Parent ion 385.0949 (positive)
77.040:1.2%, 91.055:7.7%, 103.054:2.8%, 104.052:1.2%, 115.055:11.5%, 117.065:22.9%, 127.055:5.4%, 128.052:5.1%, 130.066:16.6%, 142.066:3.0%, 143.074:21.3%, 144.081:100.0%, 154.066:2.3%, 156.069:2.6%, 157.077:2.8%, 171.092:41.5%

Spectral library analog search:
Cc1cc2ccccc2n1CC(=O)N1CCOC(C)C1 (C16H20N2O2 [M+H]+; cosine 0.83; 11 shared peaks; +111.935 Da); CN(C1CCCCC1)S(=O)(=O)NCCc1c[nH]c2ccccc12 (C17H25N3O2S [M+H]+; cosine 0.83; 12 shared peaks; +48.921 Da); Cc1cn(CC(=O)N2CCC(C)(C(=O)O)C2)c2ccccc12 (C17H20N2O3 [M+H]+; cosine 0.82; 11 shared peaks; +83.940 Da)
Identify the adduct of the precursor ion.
[M+H]+
Which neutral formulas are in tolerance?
C16H15F3N4O2S (+2.2 ppm), C11H22F2O10S (-6.6 ppm), C9H23Cl2FN6O3S (-9.7 ppm); 182 CHNOPSFCl formulas within 10 ppm
Predicted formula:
C16H15F3N4O2S
Functional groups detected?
sulfonamide; benzene ring; indole; pyrazole; trifluoromethyl
Give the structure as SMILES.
C1CN(S(=O)(=O)c2cn(C)nc2C(F)(F)F)Cc2cc3ccccc3n21
Instrument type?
Bruker timsTOF Pro 2
Which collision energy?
60 eV
CCS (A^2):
180.2
